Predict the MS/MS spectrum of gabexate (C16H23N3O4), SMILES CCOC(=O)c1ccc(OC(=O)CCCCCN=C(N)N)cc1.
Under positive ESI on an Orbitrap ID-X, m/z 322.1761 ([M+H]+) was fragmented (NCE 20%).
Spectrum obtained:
M/Z:
96.0804 114.0910 121.0280 139.0863 156.1129 167.0701 277.1187 322.1764
RelativeIntensity:
124 64 116 102 24 26 41 1000
assignment:
[C6H10N+] - [C7H5O2+] [C7H11N2O+] [C7H14N3O+] [C9H11O3+] [C14H17N2O4+] [C16H24N3O4+]
